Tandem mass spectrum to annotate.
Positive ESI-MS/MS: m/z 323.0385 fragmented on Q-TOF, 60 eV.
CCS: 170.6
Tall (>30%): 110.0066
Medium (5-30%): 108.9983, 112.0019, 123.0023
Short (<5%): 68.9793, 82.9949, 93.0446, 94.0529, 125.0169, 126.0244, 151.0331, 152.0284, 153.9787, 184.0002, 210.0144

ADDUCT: [M+H]+
FORMULA: C11H10N6O2S2
SMILES: O=[N+]([O-])c1cnn(CCSc2nnc(-c3cccs3)[nH]2)c1
